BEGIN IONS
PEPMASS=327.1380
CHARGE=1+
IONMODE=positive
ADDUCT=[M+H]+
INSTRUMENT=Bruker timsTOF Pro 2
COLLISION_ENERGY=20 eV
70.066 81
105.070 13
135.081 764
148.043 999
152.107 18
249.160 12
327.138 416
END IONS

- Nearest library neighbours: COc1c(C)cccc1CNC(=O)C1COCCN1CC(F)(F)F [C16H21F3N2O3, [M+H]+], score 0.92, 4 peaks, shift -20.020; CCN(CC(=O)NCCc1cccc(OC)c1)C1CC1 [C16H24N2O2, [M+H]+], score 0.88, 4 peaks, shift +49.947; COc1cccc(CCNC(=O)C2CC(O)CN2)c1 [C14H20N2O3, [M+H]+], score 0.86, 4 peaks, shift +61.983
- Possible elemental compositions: C15H22N2O4S (+2.1 ppm), C13H24FO6P (+3.9 ppm), C12H20F2N2O6 (+5.5 ppm), C15H23ClN4S (-7.6 ppm), C12H26N2O4S2 (-8.2 ppm); 53 CHNOPSFCl formulas within 10 ppm
- What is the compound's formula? C15H22N2O4S
- What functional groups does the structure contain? amide, methoxy, sulfonamide, benzene ring, pyrrolidine
- 2D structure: COc1ccc(CCNC(=O)C2CCCN2S(C)(=O)=O)cc1
